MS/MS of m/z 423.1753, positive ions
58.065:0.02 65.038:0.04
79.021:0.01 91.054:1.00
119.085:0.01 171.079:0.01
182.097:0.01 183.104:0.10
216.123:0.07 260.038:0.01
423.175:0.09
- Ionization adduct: [M+H]+
- Neutral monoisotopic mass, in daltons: 422.1664
- What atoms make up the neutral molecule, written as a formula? C24H26N2O3S
- Mass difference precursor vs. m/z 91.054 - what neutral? C17H20N2O3S
- Can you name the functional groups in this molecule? amide, aniline nitrogen, sulfonamide, benzene ring
- SMILES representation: CCCCN(Cc1ccccc1)C(=O)c1ccc(S(=O)(=O)Nc2ccccc2)cc1
- MS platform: Orbitrap ID-X
- Energy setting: stepped or merged NCE 20/30/60
